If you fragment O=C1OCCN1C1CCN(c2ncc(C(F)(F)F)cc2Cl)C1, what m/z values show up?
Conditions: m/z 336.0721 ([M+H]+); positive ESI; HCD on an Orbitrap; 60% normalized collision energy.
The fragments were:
S 30-100%: m/z 209.0085 [C7H5ClF3N2+], 249.0398 [C10H9ClF3N2+]
M 5-30%: m/z 42.0336 [C2H4N+], 55.0539 [C4H7+], 68.0491 [C4H6N+], 84.0803 [C5H10N+], 178.0051, 197.9925, 206.9930 [C7H3ClF3N2+], 213.0633 [C10H8F3N2+], 221.0086 [C8H5ClF3N2+], 225.0034, 232.0132 [C10H6ClF3N+], 234.0165, 247.0241 [C10H7ClF3N2+], 290.0302 [C11H8ClF3N3O+]
W 0-5%: m/z 41.0384 [C3H5+], 53.0383 [C4H5+], 69.0695 [C5H9+], 197.0083 [C6H5ClF3N2+]
